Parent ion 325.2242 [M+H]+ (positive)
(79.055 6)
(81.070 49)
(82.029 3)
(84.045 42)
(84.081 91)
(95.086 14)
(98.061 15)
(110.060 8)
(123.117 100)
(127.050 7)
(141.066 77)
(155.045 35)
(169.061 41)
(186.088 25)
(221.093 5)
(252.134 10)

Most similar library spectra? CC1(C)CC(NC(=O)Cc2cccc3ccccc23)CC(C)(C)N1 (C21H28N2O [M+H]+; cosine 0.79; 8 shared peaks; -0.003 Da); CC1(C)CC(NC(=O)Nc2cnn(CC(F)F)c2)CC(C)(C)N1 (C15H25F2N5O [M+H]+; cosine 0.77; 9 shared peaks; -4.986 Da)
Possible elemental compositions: C16H28N4O3 (+2.4 ppm), C14H30F2N4S (+3.1 ppm), C11H26F2N8O (-8.8 ppm); 17 CHNOPSFCl formulas within 10 ppm
Provide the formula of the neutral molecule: C16H28N4O3
Characteristic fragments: 84.081 = tetrahydropyridinium (piperidine type)
Which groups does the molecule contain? imide, secondary amine, urea, piperidine
Name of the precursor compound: 3-(1-methyl-2,6-dioxopiperidin-3-yl)-1-(2,2,6,6-tetramethylpiperidin-4-yl)urea
Identify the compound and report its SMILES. CN1C(=O)CCC(NC(=O)NC2CC(C)(C)NC(C)(C)C2)C1=O
Which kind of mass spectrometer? Bruker timsTOF Pro 2
Energy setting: 40 eV
Collision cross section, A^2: 178.2
